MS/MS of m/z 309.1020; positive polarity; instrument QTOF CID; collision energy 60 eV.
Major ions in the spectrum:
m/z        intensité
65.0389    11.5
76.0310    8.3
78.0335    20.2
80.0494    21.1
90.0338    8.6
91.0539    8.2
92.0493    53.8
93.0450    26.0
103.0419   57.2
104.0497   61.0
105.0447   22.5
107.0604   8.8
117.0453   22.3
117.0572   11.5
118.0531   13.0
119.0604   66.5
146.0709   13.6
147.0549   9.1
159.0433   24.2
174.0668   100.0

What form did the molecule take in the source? [M+H]+. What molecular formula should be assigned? C13H16N4O3S. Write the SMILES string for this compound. O=C(NC1CCS(=O)(=O)C1)c1cnn(C)c1-n1cccc1. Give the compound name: N-(1,1-dioxo-1lambda6-thiolan-3-yl)-1-methyl-5-(1H-pyrrol-1-yl)-1H-pyrazole-4-carboxamide.
